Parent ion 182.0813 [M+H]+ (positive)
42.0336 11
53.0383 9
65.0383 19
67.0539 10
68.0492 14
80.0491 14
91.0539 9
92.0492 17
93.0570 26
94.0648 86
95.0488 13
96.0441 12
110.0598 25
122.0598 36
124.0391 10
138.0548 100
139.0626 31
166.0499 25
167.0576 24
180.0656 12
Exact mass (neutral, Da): 181.0739
What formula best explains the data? C9H11NO3
Elemental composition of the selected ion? C9H12NO3+
MS2 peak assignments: 139.0626 C7H9NO2+; 138.0548 C7H8NO2+; 122.0598 C7H8NO+; 94.0648 C6H8N+; 93.0570 C6H7N+
Detected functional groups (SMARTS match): carboxylic acid; pyridine
Compound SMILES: CCc1cc(C(=O)O)cn(C)c1=O
Instrument: Orbitrap ID-X
Collision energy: NCE 60
